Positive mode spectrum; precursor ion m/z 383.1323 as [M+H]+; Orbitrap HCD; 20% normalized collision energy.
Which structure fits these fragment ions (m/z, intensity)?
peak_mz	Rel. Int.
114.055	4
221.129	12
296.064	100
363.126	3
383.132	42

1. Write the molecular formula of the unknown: C17H17F3N4O3
2. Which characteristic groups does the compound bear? amide, benzene ring, morpholine, pyrazole, trifluoromethyl
3. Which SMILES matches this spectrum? Cc1c(NC(=O)c2cc(C(F)(F)F)[nH]n2)cccc1C(=O)N1CCOCC1
